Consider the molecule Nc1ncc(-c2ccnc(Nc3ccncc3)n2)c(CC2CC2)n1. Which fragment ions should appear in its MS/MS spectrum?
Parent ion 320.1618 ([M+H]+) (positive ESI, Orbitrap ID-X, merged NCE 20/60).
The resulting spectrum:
ms2 = [(95.0602, 6, "C5H7N2+"), (120.0556, 14, "C6H6N3+"), (146.0713, 4, "C8H8N3+"), (157.0761, 4), (171.0668, 4, "C9H7N4+"), (184.0874, 4), (201.1139, 5), (276.1002, 5, "C14H10N7+"), (278.1158, 18, "C14H12N7+"), (290.1161, 7, "C15H12N7+"), (304.1316, 9, "C16H14N7+"), (320.1619, 100, "C17H18N7+")]
